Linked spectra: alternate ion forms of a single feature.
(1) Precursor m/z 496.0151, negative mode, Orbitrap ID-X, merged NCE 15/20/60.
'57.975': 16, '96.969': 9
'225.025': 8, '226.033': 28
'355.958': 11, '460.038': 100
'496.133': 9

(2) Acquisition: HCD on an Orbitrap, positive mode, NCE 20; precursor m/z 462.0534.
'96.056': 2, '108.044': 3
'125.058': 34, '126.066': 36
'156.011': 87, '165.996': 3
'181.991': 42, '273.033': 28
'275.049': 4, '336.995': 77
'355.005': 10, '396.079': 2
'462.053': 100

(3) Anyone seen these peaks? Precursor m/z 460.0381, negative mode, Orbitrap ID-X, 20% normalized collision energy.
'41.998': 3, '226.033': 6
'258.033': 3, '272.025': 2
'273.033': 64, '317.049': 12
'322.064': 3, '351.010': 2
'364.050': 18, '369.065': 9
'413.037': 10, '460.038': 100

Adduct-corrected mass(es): 461.0457 from 496.0151 as [M+Cl]-, 461.0461 from 462.0534 as [M+H]+, 461.0454 from 460.0381 as [M-H]-.
Give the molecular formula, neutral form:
C18H15N5O6S2
Annotate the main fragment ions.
from the [M+H]+ precursor, 336.995 C13H9N2O5S2+, 181.991 C7H4NO3S+, 156.011 C6H6NO2S+, 126.066 C5H8N3O+, 125.058 C5H7N3O+
Exam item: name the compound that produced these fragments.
Necrosulfonamide
Compound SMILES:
COc1nccnc1NS(=O)(=O)c1ccc(NC(=O)C=Cc2ccc([N+](=O)[O-])s2)cc1
